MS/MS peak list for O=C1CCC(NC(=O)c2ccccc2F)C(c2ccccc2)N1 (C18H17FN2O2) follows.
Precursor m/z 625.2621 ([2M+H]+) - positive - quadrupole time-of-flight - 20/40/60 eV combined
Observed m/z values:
MAJOR (> 30 %)	123.0246 [C7H4FO+], 174.0917 [C11H12NO+], 313.1349 [C18H18FN2O2+]
MODERATE (5–30 %)	173.1088
MINOR (≤ 5 %)	129.0681 [C10H9+], 132.0807 [C9H10N+], 173.0990, 296.1082 [C18H15FNO2+]
CCS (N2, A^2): 239.7
